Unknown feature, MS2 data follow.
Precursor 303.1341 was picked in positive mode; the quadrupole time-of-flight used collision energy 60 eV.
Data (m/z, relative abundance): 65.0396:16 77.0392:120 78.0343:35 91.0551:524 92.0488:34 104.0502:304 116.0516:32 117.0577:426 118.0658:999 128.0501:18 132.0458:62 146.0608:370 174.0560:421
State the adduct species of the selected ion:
[M+H]+
Molecular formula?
C16H18N2O4
Putative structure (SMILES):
C1(N(CCC(=O)O)C(=O)c2ccc3c(c2)CCC(=O)N3)CC1
Annotated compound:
3-[N-cyclopropyl-1-(2-oxo-1,2,3,4-tetrahydroquinolin-6-yl)formamido]propanoic acid
